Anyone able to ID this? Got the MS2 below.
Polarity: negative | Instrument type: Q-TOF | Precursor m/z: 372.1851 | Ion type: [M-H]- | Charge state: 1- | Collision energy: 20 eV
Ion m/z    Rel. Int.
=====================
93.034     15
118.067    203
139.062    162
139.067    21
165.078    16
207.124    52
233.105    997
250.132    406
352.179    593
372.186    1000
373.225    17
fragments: 352.179 C19H22N5O2-; 250.132 C11H16N5O2-; 233.105 C11H13N4O2-; 139.062 C5H7N4O-; 118.067 C8H8N-
neutral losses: FH (hydrogen fluoride) to 352.179
formula: C19H24FN5O2
groups: amide; benzene ring; piperidine; aryl fluoride
smiles: CC(C(=O)N1CCC(C(=O)NCCc2ccccc2F)CC1)n1cncn1
